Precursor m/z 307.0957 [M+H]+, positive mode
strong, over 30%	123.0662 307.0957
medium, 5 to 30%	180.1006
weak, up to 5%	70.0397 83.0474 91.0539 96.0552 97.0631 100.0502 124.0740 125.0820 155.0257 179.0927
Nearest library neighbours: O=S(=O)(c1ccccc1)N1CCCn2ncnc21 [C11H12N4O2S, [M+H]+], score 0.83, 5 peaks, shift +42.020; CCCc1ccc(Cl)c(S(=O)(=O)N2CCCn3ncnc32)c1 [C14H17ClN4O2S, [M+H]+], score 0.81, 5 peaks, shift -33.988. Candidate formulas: C14H15ClN4O2 (+0.2 ppm), C6H17Cl2FN8O (-0.7 ppm), C9H12F2N6O4 (-1.3 ppm), C14H14F4O3 (+1.7 ppm); 30 CHNOPSFCl formulas within 5 ppm. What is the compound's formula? C14H15ClN4O2. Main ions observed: 180.1006 C8H12N4O+, 125.0820 C5H9N4+, 123.0662 C5H7N4+, 96.0552 C4H6N3+, 83.0474 C3H5N3+. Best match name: 2-(3-CHLOROPHENOXY)-1-{5H,6H,7H,8H-[1,2,4]TRIAZOLO[4,3-A]PYRAZIN-7-YL}PROPAN-1-ONE. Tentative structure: CC(Oc1cccc(Cl)c1)C(=O)N1CCn2cnnc2C1. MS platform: Orbitrap ID-X. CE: NCE 15/20/60 merged.
